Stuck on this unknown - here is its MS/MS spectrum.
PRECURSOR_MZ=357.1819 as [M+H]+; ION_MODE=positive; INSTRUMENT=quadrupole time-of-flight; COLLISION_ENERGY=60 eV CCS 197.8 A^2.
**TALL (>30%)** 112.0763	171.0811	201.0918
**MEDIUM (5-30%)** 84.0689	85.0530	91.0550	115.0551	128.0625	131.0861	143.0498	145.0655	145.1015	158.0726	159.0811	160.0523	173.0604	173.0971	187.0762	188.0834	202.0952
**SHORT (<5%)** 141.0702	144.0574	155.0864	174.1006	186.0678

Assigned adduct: [M+H]+. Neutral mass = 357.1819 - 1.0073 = 356.1746 Da.
Even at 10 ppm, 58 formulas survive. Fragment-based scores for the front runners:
C13H24N8O2S +0.9 ppm, 98%
C20H24N2O4 +2.9 ppm, 100%
C14H25N6O3P +5.8 ppm, 99%
Fragment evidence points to C20H24N2O4; deviation +2.9 ppm, 10 rings plus double bonds.
Top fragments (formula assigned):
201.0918 C13H13O2+, loss of C7H12N2O2
173.0971 C12H13O+, loss of C8H12N2O3
171.0811 C12H11O+, loss of C8H14N2O3
160.0523 C10H8O2+, loss of C10H17N2O2
112.0763 C6H10NO+, loss of C14H15NO3
85.0530 C4H7NO+, loss of C16H18NO3
84.0689 C4H8N2+, loss of C16H17O4
Fragment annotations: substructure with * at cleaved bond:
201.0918 *COc1ccc2oc3c(c2c1)CCCC3
173.0971 *c1ccc2oc3c(c2c1)CCCC3
171.0811 *c1ccc2oc3c(c2c1)CCCC3
112.0763 *CCNC(=O)C1CC1
Our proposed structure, O=C(COc1ccc2oc3c(c2c1)CCCC3)NCCNC(=O)C1CC1, matches the formula C20H24N2O4.
